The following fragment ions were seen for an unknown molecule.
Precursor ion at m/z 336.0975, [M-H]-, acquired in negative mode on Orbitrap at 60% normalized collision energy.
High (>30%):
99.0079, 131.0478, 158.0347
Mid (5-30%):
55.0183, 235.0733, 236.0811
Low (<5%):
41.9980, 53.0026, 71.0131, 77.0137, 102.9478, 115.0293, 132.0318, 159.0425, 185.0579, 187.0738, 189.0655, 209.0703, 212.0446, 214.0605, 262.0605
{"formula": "C18H15N3O4", "groups": "carboxylic acid; amide; benzene ring; pyrazole", "smiles": "O=C(O)CCC(=O)Nc1ccc2c(cnn2C(=O)c2ccccc2)c1"}
